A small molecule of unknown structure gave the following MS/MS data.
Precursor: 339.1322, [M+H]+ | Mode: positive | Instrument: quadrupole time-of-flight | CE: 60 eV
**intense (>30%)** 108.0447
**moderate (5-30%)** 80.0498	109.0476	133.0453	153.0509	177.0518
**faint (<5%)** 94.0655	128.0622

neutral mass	338.1242
fragments	153.0509 C9H7F2+; 133.0453 C9H6F+; 108.0447 C6H6NO+; 80.0498 C5H6N+
formula	C17H17F3N2O2
rdbe	9
groups	amide; alcohol; benzene ring; pyrrolidine; trifluoromethyl
smiles	Cc1[nH]ccc1C(=O)N1CC(O)CC1c1cccc(C(F)(F)F)c1
